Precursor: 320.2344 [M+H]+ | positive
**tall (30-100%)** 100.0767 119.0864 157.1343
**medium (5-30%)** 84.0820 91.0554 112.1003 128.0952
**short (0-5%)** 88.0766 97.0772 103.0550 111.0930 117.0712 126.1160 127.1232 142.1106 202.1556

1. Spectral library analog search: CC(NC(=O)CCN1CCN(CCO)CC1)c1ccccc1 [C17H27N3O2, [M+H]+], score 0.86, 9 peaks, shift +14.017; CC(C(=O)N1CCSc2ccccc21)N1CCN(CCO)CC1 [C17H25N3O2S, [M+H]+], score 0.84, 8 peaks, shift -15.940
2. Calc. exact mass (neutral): 319.2260
3. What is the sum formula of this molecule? C18H29N3O2
4. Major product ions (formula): 157.1343 C8H17N2O+, 128.0952 C6H12N2O+, 119.0864 C9H11+, 100.0767 C5H10NO+, 84.0820 C5H10N+
5. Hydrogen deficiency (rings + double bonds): 6
6. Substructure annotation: amide; alcohol; tertiary amine; benzene ring; piperazine
7. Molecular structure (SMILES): Cc1ccccc1C(C)NC(=O)C(C)N1CCN(CCO)CC1
8. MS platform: Bruker timsTOF Pro 2
9. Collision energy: 40 eV
10. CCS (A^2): 174.9
